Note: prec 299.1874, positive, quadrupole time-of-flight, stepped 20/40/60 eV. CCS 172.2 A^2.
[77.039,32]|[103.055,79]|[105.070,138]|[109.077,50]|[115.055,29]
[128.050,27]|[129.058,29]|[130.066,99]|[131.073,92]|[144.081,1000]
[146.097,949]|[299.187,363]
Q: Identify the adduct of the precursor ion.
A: [M+H]+
Q: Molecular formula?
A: C17H22N4O
Q: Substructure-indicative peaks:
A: 77.039 = phenyl
Q: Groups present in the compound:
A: amide; tertiary amine; benzene ring; pyrazole
Q: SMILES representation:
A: Cc1n[nH]c(C)c1CC(=O)NC1CN(C)Cc2ccccc21
